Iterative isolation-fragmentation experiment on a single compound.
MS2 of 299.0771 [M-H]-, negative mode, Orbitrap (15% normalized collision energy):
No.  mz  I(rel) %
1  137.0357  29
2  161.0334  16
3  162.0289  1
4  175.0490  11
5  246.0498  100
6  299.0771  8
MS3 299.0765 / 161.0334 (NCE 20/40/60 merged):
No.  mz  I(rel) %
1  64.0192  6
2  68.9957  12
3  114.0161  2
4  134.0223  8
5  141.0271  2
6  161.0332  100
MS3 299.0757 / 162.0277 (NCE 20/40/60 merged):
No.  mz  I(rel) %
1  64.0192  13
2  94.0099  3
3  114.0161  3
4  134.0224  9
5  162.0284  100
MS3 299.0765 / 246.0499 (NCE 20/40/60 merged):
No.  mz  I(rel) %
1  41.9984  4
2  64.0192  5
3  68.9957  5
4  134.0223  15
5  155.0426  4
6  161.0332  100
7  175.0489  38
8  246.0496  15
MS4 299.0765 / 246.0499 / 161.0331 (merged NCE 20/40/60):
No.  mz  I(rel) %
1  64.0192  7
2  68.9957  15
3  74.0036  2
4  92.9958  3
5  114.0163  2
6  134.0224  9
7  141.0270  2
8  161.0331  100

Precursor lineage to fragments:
C12H10F3N4O2-, minus C6H6N2O2 gives C6H4F3N2-
C12H10F3N4O2-, minus C3H3N gives C9H7F3N3O2-, minus C3H3NO2 gives C6H4F3N2-
FORMULA: C12H11F3N4O2
SMILES: CN(CCC#N)C(=O)C(=O)Nc1cc(C(F)(F)F)ccn1
